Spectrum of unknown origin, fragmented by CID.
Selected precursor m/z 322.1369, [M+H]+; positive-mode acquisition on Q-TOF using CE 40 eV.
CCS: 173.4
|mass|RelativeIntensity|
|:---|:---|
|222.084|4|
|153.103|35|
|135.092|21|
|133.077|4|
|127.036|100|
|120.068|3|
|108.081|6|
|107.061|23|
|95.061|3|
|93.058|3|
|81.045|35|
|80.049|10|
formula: C16H17F2N3O2
smiles: O=C(NCc1cc(F)ccc1F)C1CCCOC1c1cn[nH]c1
